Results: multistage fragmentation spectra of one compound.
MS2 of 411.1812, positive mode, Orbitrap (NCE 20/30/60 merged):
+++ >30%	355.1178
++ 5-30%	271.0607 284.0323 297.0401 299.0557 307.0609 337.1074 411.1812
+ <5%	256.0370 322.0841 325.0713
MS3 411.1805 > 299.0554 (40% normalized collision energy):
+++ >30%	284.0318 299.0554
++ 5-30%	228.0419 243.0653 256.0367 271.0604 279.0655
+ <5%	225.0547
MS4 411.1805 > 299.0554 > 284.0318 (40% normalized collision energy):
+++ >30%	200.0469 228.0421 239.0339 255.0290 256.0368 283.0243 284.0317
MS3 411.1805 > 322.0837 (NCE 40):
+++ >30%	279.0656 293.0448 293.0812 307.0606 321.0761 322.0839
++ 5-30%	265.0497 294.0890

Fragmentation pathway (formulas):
C24H27O6+ -(C8H16)-> C16H11O6+ -(CH3)-> C15H8O6+
C24H27O6+ -(C5H13O)-> C19H14O5+
{"adduct": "[M+H]+", "formula": "C24H26O6", "class": "Benzopyrans / 1-benzopyrans", "name": "Cratoxyarborenone E", "smiles": "COc1c(O)cc2c(=O)c3c(O)cc(O)c(CC=C(C)C)c3oc2c1CC=C(C)C"}
